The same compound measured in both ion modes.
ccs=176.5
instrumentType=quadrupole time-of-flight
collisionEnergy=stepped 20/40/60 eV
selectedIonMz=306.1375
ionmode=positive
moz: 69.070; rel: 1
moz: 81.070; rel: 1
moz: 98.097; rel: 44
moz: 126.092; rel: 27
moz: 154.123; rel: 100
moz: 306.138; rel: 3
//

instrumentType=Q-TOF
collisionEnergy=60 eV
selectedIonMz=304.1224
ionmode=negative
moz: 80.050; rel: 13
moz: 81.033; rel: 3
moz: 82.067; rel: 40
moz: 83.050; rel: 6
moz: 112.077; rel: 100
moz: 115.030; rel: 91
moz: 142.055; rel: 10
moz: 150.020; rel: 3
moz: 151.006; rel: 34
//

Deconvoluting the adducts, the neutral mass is 305.1302 from 306.1375 as [M+H]+, 305.1297 from 304.1224 as [M-H]-.
1. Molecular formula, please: C16H20ClN3O
2. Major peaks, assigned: from the [M-H]- precursor, 151.006 C7H4ClN2-; 115.030 C7H3N2-; 112.077 C6H10NO-; 82.067 C5H8N-; 80.050 C5H6N-
3. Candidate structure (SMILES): C1CCCCC(=O)N1CCCNc1ccc(C#N)c(Cl)c1
4. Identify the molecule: 2-chloro-4-{[3-(2-oxoazepan-1-yl)propyl]amino}benzonitrile
